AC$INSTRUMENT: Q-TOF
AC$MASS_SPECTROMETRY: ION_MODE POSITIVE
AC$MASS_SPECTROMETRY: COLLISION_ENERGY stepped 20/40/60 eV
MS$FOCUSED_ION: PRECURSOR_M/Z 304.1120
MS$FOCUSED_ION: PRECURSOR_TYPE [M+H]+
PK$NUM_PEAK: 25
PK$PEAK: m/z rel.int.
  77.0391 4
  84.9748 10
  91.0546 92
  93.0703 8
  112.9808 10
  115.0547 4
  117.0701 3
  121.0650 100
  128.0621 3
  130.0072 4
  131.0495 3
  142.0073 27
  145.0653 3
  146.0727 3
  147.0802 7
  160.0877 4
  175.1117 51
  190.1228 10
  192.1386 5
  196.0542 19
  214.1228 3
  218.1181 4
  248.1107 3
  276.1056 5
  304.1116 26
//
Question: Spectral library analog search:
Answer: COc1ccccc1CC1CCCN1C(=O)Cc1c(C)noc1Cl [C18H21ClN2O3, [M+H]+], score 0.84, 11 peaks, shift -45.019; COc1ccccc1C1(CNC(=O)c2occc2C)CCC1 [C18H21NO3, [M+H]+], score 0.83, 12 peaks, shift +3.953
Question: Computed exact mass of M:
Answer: 303.1041
Question: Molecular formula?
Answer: C15H17N3O2S
Question: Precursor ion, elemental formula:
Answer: C15H18N3O2S+
Question: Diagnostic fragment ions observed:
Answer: 91.0546 = benzyl/tropylium
Question: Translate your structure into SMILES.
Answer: COc1ccccc1CC1CCCN1C(=O)c1csnn1
